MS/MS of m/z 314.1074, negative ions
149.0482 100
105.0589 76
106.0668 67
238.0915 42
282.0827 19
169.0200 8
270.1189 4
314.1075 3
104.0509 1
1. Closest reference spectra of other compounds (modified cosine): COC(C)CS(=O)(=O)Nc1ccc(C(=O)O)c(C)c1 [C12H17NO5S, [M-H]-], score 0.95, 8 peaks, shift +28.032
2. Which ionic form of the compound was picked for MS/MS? [M-H]-
3. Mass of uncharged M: 315.1140
4. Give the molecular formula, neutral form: C14H21NO5S
5. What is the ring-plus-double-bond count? 5
6. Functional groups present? carboxylic acid; methoxy; aniline nitrogen; sulfonamide; benzene ring
7. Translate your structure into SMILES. COC(CS(=O)(=O)Nc1ccc(C(=O)O)c(C)c1)C(C)C
8. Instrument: Bruker timsTOF Pro 2
9. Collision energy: 40 eV
10. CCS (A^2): 173.3
